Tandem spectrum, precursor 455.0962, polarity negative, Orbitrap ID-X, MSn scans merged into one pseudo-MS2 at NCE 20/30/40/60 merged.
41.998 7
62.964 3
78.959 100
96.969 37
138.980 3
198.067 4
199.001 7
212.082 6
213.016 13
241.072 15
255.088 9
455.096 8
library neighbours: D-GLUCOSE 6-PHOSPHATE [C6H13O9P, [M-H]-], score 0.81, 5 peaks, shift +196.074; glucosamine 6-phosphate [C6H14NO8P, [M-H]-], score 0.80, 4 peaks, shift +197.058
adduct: [M-H]-
neutral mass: 456.1046
formula: C17H21N4O9P
precursor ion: C17H20N4O9P-
diagnostic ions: 96.969 = dihydrogen phosphate; 78.959 = metaphosphate; 41.998 = cyanate
np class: Alkaloids > Pseudoalkaloids
smiles: Cc1cc2nc3c(=O)[nH]c(=O)nc-3n(CC(O)C(O)C(O)COP(=O)(O)O)c2cc1C
name: flavin mononucleotide
